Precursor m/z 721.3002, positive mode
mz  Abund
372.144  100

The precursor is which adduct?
[2M+Na]+
Calc. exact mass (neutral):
349.1539
Neutral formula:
C19H19N5O2
Which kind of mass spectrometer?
Bruker timsTOF Pro 2
Energy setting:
20 eV
Collision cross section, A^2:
268.1
